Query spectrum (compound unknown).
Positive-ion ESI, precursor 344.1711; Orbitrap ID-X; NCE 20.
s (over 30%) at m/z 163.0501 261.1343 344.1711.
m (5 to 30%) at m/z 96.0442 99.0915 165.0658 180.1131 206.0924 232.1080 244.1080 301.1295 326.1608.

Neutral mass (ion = [M+H]+): 344.1711 - 1.0073 = 343.1638 Da.
The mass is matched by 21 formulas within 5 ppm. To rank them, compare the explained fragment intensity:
C12H22ClN9O +0.7 ppm, 100%
C11H22N9O2P +1.2 ppm, 100%
C17H21N5O3 -1.8 ppm, 100%
C14H25ClF3N3O 0.0 ppm, 89%
Result: C17H21N5O3 (-1.8 ppm, RDBE 10). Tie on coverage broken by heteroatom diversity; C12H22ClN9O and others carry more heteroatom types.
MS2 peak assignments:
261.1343 C13H17N4O2+, loss of C4H5NO
232.1080 C12H14N3O2+, loss of C5H8N2O
180.1131 C9H14N3O+, loss of C8H8N2O2
165.0658 C8H9N2O2+, loss of C9H13N3O
163.0501 C8H7N2O2+, loss of C9H15N3O
Annotation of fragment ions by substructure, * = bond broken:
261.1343 *CN1CCN(C(=O)c2ccc(C(=O)NC)nc2)CC1
180.1131 *N1CCN(Cc2cc(C)no2)CC1
165.0658 *C(=O)c1ccc(C(=O)NC)nc1
163.0501 *C(=O)c1ccc(C(=O)NC)nc1
Record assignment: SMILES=CNC(=O)c1ccc(C(=O)N2CCN(Cc3cc(C)no3)CC2)cn1; formula=C17H21N5O3
